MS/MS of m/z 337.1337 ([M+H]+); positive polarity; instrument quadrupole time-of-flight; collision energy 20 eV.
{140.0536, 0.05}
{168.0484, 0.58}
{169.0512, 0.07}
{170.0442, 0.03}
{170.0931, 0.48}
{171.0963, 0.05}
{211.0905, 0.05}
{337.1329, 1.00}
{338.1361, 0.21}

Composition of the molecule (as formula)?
C15H20N4O3S
Fragment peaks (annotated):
170.0931 C7H12N3O2+; 168.0484 C8H10NOS+; 140.0536 C7H10NS+
Enter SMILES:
Cc1nnc(C2CN(C(=O)Cc3csc(C(C)C)n3)CCO2)o1
